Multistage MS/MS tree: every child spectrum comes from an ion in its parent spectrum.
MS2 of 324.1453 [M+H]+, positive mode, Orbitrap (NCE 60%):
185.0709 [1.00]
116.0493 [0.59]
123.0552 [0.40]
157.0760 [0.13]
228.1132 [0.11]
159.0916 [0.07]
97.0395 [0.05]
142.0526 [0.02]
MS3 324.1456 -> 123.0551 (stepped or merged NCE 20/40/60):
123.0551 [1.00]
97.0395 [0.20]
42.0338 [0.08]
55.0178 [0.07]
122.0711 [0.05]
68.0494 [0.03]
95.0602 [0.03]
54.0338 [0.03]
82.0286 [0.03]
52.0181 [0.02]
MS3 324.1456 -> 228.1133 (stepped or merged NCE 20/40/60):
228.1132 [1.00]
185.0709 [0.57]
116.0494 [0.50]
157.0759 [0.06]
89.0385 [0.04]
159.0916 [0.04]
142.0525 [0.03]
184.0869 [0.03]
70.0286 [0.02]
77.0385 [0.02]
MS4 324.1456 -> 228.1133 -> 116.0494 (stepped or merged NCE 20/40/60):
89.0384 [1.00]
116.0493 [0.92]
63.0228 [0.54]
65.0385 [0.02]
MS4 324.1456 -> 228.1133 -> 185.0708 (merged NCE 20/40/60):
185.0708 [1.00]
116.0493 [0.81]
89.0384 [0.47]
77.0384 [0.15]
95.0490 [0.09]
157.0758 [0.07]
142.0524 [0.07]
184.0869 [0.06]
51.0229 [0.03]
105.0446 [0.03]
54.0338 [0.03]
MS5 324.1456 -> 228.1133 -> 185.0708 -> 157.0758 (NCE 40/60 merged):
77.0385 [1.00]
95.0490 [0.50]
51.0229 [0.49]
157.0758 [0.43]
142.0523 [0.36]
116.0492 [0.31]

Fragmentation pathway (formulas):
C17H18N5O2+ -(C11H11N3O)-> C6H7N2O+
C17H18N5O2+ -(C4H4N2O)-> C13H14N3O+ -(C2H5N)-> C11H9N2O+ -(CO)-> C10H9N2+
formula	C17H17N5O2
smiles	Cn1nc(-c2ccccc2)cc1C(=O)NCCn1ncccc1=O
